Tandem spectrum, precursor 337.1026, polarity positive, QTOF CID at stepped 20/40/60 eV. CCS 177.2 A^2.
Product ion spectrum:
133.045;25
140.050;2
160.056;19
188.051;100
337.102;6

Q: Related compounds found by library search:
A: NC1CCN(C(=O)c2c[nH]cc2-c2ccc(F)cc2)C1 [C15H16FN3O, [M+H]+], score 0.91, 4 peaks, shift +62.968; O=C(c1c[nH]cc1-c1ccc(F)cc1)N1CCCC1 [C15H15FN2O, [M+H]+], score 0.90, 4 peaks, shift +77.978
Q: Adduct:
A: [M+H]+
Q: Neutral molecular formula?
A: C16H17FN2O3S
Q: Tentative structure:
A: CCS(=O)(=O)C1CN(C(=O)c2c[nH]cc2-c2ccc(F)cc2)C1
